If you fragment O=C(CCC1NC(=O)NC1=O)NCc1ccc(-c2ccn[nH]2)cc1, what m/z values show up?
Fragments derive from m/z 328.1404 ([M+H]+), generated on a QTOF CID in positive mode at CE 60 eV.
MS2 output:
strong, above 30% of base peak at m/z 127.0546 128.0624 157.0764.
medium, 5-30% at m/z 77.0388 103.0546 130.0671.
weak, below 5% at m/z 84.0438 116.0506 117.0571 145.0765.
